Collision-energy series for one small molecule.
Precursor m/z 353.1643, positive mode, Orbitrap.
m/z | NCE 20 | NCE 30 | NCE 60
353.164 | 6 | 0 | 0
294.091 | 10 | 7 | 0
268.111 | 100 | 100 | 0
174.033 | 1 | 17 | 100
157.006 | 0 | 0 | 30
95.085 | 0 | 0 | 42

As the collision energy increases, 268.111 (C12H18N3O2S+) gives way to 174.033 (C5H8N3O2S+) as the dominant ion.
What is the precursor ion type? [M+H]+
Annotate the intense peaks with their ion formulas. 268.111 C12H18N3O2S+, 174.033 C5H8N3O2S+, 157.006 C5H5N2O2S+, 95.085 C7H11+
Based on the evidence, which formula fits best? C16H24N4O3S
Inferred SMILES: CC(C)NC(=O)NS(=O)(=O)c1cnccc1NC1CC2CCC1C2
